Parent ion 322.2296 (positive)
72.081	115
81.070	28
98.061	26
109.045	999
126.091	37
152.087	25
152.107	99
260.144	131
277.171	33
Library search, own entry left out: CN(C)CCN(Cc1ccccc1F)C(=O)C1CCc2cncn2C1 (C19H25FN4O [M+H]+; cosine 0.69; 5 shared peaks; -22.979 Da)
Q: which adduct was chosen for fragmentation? [M+H]+
What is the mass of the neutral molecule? 321.2216
Formula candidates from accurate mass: C15H29F2N3O2 (-1.4 ppm), C18H28FN3O (+2.1 ppm), C10H27N9O3 (-4.2 ppm), C11H25F2N9 (+6.9 ppm); 11 CHNOPSFCl formulas within 10 ppm
Give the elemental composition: C18H28FN3O
Class-specific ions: 109.045 = fluorobenzyl
Groups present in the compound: amide; primary amine; tertiary amine; benzene ring; aryl fluoride
Structure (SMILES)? CN(C)CCN(Cc1ccc(F)cc1)C(=O)C1CCCC(N)C1
MS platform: Bruker timsTOF Pro 2
Collision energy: 40 eV
CCS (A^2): 181.8
